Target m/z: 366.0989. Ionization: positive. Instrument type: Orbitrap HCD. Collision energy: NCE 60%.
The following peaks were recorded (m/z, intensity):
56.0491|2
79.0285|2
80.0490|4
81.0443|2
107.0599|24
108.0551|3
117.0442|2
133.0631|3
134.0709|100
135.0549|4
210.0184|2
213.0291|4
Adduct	[M+H]+
Neutral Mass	365.0922
Candidate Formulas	C13H12F5N5O2 (+1.4 ppm), C16H14F3N5S (-1.6 ppm), C14H21Cl2N3O4 (+2.0 ppm), C18H12FN5O3 (-2.2 ppm), C10H19ClF3N5O2S (+4.4 ppm); 58 CHNOPSFCl formulas within 5 ppm
Formula	C16H14F3N5S
Fragments	213.0291 C9H7F2N2S+, 134.0709 C7H8N3+, 107.0599 C6H7N2+
Groups	benzene ring, thiazole, trifluoromethyl
Smiles	C(F)(F)(F)c1cccc2sc(N(C)C3CN(c4cnccn4)C3)nc12
